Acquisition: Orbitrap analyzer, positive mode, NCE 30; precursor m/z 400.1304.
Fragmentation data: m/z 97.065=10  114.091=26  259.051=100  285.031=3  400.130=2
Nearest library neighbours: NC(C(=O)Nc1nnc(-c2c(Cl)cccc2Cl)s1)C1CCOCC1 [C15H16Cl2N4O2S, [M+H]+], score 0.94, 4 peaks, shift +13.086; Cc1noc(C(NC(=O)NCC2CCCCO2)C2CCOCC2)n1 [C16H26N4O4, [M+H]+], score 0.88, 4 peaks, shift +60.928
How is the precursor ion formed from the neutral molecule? [M+H]+
Candidate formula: C18H20F3N3O2S
Major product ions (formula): 259.051 C11H10F3N2S+; 114.091 C6H12NO+; 97.065 C6H9O+
Which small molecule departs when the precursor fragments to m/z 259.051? C7H11NO2
functional_groups: amide, primary amine, benzene ring, thiazole, trifluoromethyl
SMILES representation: NC(C(=O)Nc1ncc(Cc2ccc(C(F)(F)F)cc2)s1)C1CCOCC1
